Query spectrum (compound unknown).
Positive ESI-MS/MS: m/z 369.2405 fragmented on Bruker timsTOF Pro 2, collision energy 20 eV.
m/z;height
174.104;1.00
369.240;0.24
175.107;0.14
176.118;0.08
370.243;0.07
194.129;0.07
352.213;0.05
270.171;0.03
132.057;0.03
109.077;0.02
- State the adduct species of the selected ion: [M+H]+
- Neutral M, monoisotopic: 368.2325
- formula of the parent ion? C20H29N6O+
- Losses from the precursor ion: H3N (ammonia) to 352.213
- Formula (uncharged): C20H28N6O
- Detected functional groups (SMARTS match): secondary amine, pyridine, pyrazole
- What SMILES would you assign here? CCn1cc(C2OCCCC2NCc2cnc3c(cnn3C(C)C)c2)cn1
